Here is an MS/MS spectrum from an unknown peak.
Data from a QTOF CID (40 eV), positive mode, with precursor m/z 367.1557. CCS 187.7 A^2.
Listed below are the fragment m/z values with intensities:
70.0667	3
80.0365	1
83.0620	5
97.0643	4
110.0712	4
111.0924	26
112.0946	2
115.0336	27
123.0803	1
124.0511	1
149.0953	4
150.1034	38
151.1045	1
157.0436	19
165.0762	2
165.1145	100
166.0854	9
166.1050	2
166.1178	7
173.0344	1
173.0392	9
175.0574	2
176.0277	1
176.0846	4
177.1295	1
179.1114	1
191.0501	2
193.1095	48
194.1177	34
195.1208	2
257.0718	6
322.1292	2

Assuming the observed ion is [M+H]+, M is 367.1557 - 1.0073 = 366.1484 Da.
formula_candidates=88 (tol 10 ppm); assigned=C15H22N6O3S; error=+2.8 ppm; rdbe=8
Peak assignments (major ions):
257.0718 C9H13N4O3S+, loss of C6H10N2
193.1095 C9H13N4O+, loss of C6H10N2O2S
176.0846 C6H14N3OS+, loss of C9H9N3O2
165.1145 C8H13N4+, loss of C7H10N2O3S
157.0436 C6H9N2OS+, loss of C9H14N4O2
150.1034 C8H12N3+, loss of C7H11N3O3S
115.0336 C4H7N2S+, loss of C11H16N4O3
111.0924 C6H11N2+, loss of C9H12N4O3S
83.0620 C4H7N2+, loss of C11H16N4O3S
Likely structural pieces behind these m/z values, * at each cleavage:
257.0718 *S(=O)(=O)NC1CCCN(c2ccn(C)n2)C1=O
193.1095 *NC1CCCN(c2ccn(C)n2)C1=O
111.0924 *c1cn(CC)c(C)n1
83.0620 *c1ccn(C)n1
Everything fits n1c(S(=O)(=O)NC2CCCN(c3ccn(C)n3)C2=O)cn(CC)c1C, a C15H22N6O3S molecule.
